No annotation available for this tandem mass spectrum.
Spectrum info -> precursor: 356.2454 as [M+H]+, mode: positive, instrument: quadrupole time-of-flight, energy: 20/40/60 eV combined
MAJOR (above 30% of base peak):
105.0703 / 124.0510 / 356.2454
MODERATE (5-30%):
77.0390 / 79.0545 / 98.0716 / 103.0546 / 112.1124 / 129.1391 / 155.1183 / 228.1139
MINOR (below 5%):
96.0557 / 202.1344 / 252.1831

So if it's [M+H]+, the molecule itself is 356.2454 - 1.0073 = 355.2381 Da.
The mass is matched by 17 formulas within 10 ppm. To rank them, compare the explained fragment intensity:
C20H29N5O +2.6 ppm, 100%
C17H30FN5O2 -0.6 ppm, 87%
C17H33N5OS -6.9 ppm, 87%
C18H34N3O2P -2.1 ppm, 86%
Of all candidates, C20H29N5O explains the product ions best (+2.6 ppm, RDBE 9).
Diagnostic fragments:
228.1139 C13H14N3O+, loss of C7H16N2
129.1391 C7H17N2+, loss of C13H13N3O
124.0510 C5H6N3O+, loss of C15H24N2
112.1124 C7H14N+, loss of C13H16N4O
105.0703 C8H9+, loss of C12H21N5O
Possible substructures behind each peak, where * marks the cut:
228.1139 *C(=O)Nc1nn(C(C)c2ccccc2)cc1C
129.1391 *NCC1CCN(C)CC1
124.0510 *C(=O)Nc1nn(*)cc1C
112.1124 *CC1CCN(C)CC1
Formula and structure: C20H29N5O; Cc1cn(C(C)c2ccccc2)nc1NC(=O)NCC1CCN(C)CC1
